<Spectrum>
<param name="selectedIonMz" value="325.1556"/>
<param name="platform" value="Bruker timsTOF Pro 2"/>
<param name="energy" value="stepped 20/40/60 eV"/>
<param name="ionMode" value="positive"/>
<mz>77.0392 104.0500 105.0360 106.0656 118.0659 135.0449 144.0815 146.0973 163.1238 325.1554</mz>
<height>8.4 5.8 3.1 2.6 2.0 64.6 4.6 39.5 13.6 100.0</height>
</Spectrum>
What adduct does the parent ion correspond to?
[M+H]+
Q: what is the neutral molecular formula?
C19H20N2O3
In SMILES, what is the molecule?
O=C(Cc1ccc2c(c1)OCO2)NC1CCN(c2ccccc2)C1
